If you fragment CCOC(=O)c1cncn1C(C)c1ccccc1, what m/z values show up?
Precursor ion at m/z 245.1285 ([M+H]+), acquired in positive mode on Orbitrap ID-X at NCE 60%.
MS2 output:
67.0287 (2, C3H3N2+), 68.0127 (4), 77.0382 (3, C6H5+), 79.0538 (15, C6H7+), 95.0236 (91, C4H3N2O+), 103.0538 (11, C8H7+), 105.0694 (64, C8H9+), 113.0341 (100, C4H5N2O2+)
